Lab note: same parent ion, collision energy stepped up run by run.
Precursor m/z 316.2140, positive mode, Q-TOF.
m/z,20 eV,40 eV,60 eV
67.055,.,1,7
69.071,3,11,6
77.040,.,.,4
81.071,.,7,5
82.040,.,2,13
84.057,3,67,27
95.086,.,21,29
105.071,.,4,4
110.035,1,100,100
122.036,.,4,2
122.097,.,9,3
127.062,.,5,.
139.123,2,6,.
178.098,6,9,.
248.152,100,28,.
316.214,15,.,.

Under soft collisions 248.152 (C12H18N5O+) leads; under hard collisions 110.035 (C4H4N3O+) leads.
- Which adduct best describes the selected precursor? [M+H]+
- Provide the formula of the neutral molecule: C17H25N5O
- Output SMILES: CC(C1CC1)n1cc(NC(=O)NCC2CCC(C#N)CC2)cn1
